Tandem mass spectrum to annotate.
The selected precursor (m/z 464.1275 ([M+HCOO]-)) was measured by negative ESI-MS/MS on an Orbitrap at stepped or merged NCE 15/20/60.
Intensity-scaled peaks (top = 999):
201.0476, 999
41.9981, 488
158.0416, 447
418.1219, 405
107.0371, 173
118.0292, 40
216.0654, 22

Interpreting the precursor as [M+HCOO]- gives M = 464.1275 - 44.9982, i.e. 419.1293 Da.
formula_candidates=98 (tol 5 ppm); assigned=C20H19F2N3O5; error=0.0 ppm; rdbe=12
So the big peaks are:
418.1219 C20H18F2N3O5-, loss of formic acid from the adduct (CH2O2)
201.0476 C8H7F2N2O2-, loss of C13H13NO5
118.0292 C7H4NO-, loss of C14H16F2N2O6
107.0371 C6H5NO-, loss of C15H15F2N2O6
41.9981 CNO-, loss of C20H20F2N2O6; cyanate
Possible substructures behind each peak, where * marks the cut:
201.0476 *NC(=O)Nc1ccc(OC(F)F)cc1
118.0292 *C(=O)Nc1ccc(*)cc1
107.0371 *Nc1ccc(O*)cc1
In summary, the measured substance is O=C(Nc1ccc(OC(F)F)cc1)NC1CC(=O)N(c2ccc3c(c2)OCCO3)C1, of composition C20H19F2N3O5.
